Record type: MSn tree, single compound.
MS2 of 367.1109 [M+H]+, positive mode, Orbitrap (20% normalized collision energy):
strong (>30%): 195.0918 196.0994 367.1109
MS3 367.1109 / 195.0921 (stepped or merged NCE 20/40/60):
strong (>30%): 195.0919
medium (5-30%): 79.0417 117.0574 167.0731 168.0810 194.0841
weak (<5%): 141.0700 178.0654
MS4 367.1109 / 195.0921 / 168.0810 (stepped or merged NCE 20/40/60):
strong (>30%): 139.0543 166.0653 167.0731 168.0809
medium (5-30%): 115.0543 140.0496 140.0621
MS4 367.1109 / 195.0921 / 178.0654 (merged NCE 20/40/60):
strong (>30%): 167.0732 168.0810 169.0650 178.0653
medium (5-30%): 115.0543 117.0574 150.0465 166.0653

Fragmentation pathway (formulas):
C20H19N2O3S+, minus C7H8O3S gives C13H11N2+, minus CHN gives C12H10N+
C20H19N2O3S+, minus C7H8O3S gives C13H11N2+, minus H3N gives C13H8N+
{"formula": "C20H18N2O3S", "smiles": "O=S(=O)(Nc1ccccc1C=Cc1ccncc1)c1ccc(OC)cc1"}
